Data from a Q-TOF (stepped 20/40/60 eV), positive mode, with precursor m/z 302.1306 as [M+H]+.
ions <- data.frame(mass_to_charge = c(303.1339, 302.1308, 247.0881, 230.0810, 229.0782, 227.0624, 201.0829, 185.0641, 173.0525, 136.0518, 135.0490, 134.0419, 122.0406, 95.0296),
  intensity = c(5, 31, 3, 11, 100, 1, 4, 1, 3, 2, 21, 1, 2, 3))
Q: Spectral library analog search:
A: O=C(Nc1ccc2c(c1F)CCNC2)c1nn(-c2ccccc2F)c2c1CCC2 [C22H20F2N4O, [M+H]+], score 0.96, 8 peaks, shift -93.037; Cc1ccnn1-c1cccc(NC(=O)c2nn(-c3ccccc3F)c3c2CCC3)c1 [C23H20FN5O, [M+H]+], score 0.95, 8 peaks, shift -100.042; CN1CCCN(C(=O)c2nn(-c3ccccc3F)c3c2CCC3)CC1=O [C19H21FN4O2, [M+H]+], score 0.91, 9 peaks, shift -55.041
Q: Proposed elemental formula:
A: C16H16FN3O2
Q: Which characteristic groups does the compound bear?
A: amide, alcohol, benzene ring, pyrazole, aryl fluoride
Q: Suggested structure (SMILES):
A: O=C(c1nn(-c2ccccc2F)c2c1CCC2)N1CC(O)C1
